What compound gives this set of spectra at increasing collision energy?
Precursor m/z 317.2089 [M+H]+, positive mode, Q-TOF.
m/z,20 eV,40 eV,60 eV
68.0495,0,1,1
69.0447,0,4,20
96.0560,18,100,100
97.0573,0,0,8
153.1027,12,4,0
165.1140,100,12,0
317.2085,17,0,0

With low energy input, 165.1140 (C8H13N4+) is the prominent product ion; with high energy input, 96.0560 (C4H6N3+) is.
FORMULA: C16H24N6O
SMILES: CN(C)Cc1cc(OC2CCN(Cc3cnn(C)n3)C2)ccn1
NAME: dimethyl({[4-({1-[(2-methyl-2H-1,2,3-triazol-4-yl)methyl]pyrrolidin-3-yl}oxy)pyridin-2-yl]methyl})amine
